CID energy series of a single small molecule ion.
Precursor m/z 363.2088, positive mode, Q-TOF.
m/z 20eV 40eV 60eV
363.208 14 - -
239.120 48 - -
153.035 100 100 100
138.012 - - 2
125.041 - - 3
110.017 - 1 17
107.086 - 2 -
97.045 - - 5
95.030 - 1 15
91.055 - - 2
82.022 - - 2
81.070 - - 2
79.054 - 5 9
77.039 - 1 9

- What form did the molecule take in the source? [M+H]+
- Annotated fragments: 239.120 C12H16FN2O2+, 153.035 C8H6FO2+, 110.017 C6H3FO+, 95.030 C6H4F+
- Molecular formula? C20H27FN2O3
- Structure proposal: COc1ccc(C(=O)N2CCN(C(=O)CCC3CCCC3)CC2)c(F)c1
